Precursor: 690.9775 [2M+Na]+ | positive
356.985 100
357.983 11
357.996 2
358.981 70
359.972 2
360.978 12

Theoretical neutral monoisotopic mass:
333.9946
Neutral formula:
C12H12Cl2N2O3S
Which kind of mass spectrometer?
Bruker timsTOF Pro 2
Which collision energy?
stepped 20/40/60 eV
Collision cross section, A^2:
247.2
